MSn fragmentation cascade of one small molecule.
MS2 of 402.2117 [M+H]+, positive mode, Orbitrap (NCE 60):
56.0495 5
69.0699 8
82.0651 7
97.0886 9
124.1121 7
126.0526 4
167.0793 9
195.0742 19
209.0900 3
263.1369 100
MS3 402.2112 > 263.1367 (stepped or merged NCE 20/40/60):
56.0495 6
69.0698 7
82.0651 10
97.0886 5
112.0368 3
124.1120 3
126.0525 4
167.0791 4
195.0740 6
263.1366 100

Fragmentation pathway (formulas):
C18H27F3N5O2+ -(C6H9N3O)-> C12H18F3N2O+
1. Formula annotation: C18H26F3N5O2
2. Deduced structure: FC(F)(F)CN1CCC(N2CCC(CN(C)c3nccnc3OC)CC2)C1=O
